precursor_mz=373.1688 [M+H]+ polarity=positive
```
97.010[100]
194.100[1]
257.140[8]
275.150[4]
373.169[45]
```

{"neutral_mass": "372.1620", "candidate_formulas": "C14H25ClN8S (+1.0 ppm), C19H24N4O2S (-1.3 ppm), C17H18F2N8 (-1.9 ppm); 38 CHNOPSFCl formulas within 5 ppm", "formula": "C19H24N4O2S", "rdbe": "10", "smiles": "O=C(NCC1CCN(Cc2cccs2)CC1)c1cc(=O)[nH]c(C2CC2)n1", "instrument": "Orbitrap ID-X", "collision_energy": "NCE 20%"}
